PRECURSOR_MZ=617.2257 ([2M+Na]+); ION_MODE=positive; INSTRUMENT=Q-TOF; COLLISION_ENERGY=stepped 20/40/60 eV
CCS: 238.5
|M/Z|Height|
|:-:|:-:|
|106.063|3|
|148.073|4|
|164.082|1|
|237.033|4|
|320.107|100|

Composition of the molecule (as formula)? C15H17F2NO3
Annotation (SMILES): O=C(O)CC1CCCCN1C(=O)c1ccc(C(F)F)cc1
